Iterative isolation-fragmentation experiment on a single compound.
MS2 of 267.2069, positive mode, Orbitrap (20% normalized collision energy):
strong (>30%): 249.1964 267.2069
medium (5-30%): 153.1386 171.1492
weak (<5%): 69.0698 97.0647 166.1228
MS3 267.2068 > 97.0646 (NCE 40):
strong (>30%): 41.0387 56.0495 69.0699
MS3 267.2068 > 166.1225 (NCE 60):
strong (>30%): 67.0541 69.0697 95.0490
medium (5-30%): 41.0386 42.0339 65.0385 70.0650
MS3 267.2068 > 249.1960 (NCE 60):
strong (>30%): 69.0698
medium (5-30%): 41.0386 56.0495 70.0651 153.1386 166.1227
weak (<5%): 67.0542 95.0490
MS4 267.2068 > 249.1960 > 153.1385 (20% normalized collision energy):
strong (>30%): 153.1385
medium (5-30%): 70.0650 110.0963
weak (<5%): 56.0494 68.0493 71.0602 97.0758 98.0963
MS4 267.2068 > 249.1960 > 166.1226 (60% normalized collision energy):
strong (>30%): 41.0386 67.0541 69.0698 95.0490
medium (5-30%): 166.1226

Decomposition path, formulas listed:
C15H27N2O2+ -(C9H18N2O)-> C6H9O+
C15H27N2O2+ -(C5H11NO)-> C10H16NO+
C15H27N2O2+ -(H2O)-> C15H25N2O+ -(C6H8O)-> C9H17N2+
C15H27N2O2+ -(H2O)-> C15H25N2O+ -(C5H9N)-> C10H16NO+
Ion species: [M+H]+. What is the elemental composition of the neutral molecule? C15H26N2O2. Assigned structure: O=C(C1CCCC1)N1CCN(CC(O)C2CC2)CC1.
